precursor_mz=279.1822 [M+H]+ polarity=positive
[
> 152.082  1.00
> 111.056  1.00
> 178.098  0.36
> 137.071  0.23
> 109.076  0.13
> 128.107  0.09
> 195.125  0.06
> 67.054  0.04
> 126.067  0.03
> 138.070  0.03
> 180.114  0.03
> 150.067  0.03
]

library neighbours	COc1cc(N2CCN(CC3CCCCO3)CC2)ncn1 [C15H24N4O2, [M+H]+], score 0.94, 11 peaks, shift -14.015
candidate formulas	C14H22N4O2 (+2.3 ppm), C14H30OS2 (+4.0 ppm), C13H26O6 (+7.1 ppm), C11H26N4O2S (-9.8 ppm); 8 CHNOPSFCl formulas within 10 ppm
formula	C14H22N4O2
rdbe	6
groups	methoxy; tertiary amine; piperazine; pyrimidine
smiles	COc1cc(N2CCN(C3CCOCC3)CC2)ncn1
instrument	Bruker timsTOF Pro 2
collision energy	40 eV
ccs	166.7
